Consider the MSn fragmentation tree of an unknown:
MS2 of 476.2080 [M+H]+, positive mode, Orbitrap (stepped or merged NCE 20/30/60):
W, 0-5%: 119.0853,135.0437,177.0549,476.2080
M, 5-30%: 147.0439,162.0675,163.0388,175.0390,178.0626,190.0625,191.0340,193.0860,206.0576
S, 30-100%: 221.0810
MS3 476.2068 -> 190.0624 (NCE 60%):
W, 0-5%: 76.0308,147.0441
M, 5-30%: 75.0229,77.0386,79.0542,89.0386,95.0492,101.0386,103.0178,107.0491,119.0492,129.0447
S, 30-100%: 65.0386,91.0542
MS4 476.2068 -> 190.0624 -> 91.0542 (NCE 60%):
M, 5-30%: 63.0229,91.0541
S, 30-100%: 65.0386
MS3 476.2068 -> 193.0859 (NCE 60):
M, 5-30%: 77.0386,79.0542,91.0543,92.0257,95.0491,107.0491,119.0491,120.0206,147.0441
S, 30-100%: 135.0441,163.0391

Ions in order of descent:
C28H30NO6+ -(C17H20NO3)-> C11H10O3+ -(C4H3O3)-> C7H7+
C28H30NO6+ -(C17H17NO3)-> C11H13O3+
- Formula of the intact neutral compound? C28H29NO6
- Tentative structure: COc1cc(C=Cc2ccc(NC(=O)C=Cc3cc(OC)c(OC)c(OC)c3)cc2)cc(OC)c1
- What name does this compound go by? STAT3-IN-1
